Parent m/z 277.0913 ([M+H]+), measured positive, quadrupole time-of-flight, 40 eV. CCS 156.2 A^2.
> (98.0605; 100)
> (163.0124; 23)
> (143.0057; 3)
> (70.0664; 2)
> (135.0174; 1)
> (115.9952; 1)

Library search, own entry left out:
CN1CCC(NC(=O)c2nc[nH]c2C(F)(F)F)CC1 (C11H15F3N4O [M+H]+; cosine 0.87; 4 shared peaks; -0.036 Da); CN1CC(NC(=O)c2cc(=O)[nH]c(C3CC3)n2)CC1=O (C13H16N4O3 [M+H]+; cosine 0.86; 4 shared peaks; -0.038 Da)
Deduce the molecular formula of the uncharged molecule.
C10H11F3N4O2
Fragmentation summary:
163.0124 C5H2F3N2O+; 98.0605 C5H8NO+
Anyone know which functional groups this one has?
amide, lactam, imidazole, trifluoromethyl
Inferred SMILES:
CN1CC(NC(=O)c2nc[nH]c2C(F)(F)F)CC1=O
